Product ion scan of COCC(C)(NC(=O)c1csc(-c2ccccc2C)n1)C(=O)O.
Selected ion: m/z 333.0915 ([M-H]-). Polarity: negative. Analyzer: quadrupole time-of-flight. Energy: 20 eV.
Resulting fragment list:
{"mz": 174.039, "i": 18} (C10H8NS-), {"mz": 214.069, "i": 26}, {"mz": 257.075, "i": 100} (C14H13N2OS-), {"mz": 289.101, "i": 2} (C15H17N2O2S-), {"mz": 333.091, "i": 39} (C16H17N2O4S-)
